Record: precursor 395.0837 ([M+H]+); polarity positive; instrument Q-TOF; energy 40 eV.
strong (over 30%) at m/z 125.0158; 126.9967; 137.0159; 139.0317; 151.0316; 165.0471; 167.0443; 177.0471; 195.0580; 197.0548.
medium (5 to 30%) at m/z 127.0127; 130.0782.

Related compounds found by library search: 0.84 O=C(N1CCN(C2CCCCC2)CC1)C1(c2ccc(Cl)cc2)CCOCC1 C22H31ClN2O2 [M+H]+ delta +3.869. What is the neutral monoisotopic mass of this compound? 394.0754. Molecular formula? C18H19ClN2O4S. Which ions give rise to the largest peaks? 195.0580 C9H11N2OS+, 177.0471 C11H10Cl+, 165.0471 C10H10Cl+, 151.0316 C9H8Cl+, 137.0159 C8H6Cl+, 130.0782 C10H10+, 126.9967 C4H3N2OS+, 125.0158 C7H6Cl+. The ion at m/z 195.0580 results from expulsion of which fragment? C9H9ClO3. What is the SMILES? CCOC(=O)c1csc(NC(=O)C2(c3ccc(Cl)cc3)CCOCC2)n1.
